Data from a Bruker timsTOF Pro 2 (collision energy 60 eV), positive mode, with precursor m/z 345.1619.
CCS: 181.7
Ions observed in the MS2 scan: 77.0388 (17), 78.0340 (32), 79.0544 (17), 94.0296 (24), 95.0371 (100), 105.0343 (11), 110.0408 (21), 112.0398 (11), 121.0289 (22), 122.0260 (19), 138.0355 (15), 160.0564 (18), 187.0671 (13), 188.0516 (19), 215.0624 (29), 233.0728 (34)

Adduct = [M+H]+
Formula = C19H21FN2O3
Smiles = CC(C)N(C(=O)c1ccnc(OC2CCOC2)c1)c1ccc(F)cc1
